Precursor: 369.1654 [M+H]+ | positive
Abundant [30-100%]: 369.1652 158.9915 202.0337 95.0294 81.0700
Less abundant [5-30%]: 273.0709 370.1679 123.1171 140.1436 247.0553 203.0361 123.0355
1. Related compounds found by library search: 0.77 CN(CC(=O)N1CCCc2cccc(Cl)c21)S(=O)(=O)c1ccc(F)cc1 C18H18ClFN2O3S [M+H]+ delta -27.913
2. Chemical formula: C18H25FN2O3S
3. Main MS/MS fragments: 273.0709 C11H14FN2O3S+, 202.0337 C8H9FNO2S+, 158.9915 C6H4FO2S+, 140.1436 C9H18N+, 123.1171 C9H15+, 95.0294 C6H4F+, 81.0700 C6H9+
4. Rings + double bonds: 7
5. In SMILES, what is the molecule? c1cccc(S(=O)(=O)NC(C)C(=O)N2C(C)CC3CCCCC32)c1F
6. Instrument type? Bruker timsTOF Pro 2
7. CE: stepped 20/40/60 eV
8. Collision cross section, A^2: 181.9
